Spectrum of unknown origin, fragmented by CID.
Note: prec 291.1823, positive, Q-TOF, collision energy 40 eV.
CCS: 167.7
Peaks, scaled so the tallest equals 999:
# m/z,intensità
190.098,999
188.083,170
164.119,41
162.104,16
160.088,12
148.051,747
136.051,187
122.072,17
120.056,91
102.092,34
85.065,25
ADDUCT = [M+H]+
NEUTRAL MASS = 290.1743
PRECURSOR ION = C15H23N4O2+
FRAGMENTS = 190.098 C10H12N3O+; 188.083 C10H10N3O+; 148.051 C7H6N3O+; 136.051 C6H6N3O+; 120.056 C6H6N3+
FORMULA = C15H22N4O2
RDBE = 7
GROUPS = alcohol; aniline nitrogen; urea; pyridine; pyrrolidine
SMILES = O=C(Nc1cccnc1N1CCCC1)N1CCCC1CO
